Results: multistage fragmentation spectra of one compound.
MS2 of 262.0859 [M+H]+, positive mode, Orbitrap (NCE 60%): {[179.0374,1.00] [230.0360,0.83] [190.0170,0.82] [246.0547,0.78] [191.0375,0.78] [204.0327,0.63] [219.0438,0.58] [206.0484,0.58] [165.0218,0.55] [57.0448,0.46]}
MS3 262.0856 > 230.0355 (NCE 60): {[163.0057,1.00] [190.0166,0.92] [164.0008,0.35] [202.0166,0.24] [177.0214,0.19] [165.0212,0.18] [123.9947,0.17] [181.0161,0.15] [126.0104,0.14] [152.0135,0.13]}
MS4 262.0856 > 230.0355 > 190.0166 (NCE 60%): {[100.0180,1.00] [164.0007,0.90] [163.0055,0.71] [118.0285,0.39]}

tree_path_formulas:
C12H13ClN5+ -(CH6N)-> C11H7ClN4+ -(C2H2N)-> C9H5ClN3+
Chemical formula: C12H12ClN5. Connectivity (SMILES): Cn1ncc(-c2nc3cc(Cl)ccc3n2C)c1N.
